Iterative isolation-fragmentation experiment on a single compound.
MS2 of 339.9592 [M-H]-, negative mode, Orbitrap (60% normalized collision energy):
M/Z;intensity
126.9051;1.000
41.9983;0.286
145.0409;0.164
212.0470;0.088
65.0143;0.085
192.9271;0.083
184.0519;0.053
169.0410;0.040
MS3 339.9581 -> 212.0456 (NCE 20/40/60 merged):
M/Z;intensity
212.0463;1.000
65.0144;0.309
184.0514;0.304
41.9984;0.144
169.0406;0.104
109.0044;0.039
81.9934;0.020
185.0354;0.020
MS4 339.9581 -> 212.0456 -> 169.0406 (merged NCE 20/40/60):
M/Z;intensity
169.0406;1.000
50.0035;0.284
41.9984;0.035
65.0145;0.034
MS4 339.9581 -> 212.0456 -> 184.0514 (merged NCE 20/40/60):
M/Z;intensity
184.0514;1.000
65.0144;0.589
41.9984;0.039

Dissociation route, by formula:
C11H7IN3O2- -(HI)-> C11H6N3O2- -(CHNO)-> C10H5N2O-
C11H7IN3O2- -(HI)-> C11H6N3O2- -(CO)-> C10H6N3O-
Deduce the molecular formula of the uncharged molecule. C11H8IN3O2. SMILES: O=C(Nc1[nH]c(=O)ncc1I)c1ccccc1.
